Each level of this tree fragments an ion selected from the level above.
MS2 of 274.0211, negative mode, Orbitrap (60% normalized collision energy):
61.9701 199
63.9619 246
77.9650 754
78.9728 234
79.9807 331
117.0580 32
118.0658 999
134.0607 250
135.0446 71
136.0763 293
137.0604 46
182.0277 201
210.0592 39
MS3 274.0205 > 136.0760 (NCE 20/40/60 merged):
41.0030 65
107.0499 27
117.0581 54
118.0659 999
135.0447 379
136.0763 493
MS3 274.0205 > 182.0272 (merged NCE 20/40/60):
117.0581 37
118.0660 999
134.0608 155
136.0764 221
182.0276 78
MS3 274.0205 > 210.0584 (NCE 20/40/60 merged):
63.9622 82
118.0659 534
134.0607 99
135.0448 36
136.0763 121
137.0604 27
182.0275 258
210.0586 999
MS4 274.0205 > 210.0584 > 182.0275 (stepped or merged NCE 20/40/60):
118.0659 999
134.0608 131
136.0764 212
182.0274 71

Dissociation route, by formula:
C10H12NO4S2- -(C2H4O2S)-> C8H8NO2S-
C10H12NO4S2- -(O2S)-> C10H12NO2S- -(C2H4)-> C8H8NO2S-
Ion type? [M-H]-. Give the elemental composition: C10H13NO4S2. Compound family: Thiochromanes. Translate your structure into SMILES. Cc1cc2c(cc1S(N)(=O)=O)S(=O)(=O)CCC2. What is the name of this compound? meticrane.
